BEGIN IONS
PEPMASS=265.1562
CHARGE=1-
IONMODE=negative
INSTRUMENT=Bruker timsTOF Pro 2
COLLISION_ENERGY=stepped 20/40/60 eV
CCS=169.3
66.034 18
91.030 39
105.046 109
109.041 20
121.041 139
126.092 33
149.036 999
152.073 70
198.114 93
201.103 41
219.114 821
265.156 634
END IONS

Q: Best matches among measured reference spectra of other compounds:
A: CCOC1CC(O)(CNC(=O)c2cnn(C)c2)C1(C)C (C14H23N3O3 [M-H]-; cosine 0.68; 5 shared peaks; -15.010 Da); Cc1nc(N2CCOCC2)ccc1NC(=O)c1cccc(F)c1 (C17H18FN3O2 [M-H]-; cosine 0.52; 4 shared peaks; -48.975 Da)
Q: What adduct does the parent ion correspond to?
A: [M-H]-
Q: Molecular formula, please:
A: C14H22N2O3
Q: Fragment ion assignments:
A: 219.114 C12H15N2O2-; 149.036 C7H5N2O2-; 121.041 C6H5N2O-
Q: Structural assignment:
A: CCOC1CC(O)(CNC(=O)c2ccc[nH]2)C1(C)C
Q: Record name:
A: N-[(3-ethoxy-1-hydroxy-2,2-dimethylcyclobutyl)methyl]-1H-pyrrole-2-carboxamide
